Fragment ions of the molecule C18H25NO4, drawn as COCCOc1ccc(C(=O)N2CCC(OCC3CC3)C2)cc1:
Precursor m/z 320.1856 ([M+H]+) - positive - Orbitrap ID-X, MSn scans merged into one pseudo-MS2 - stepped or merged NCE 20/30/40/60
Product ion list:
tall (30-100%): 59.0490 [C3H7O+]; 65.0385 [C5H5+]; 121.0283 [C7H5O2+]; 179.0703 [C10H11O3+]; 266.1388 [C14H20NO4+]
medium (5-30%): 55.0540 [C4H7+]; 111.0440 [C6H7O2+]; 320.1849 [C18H26NO4+]
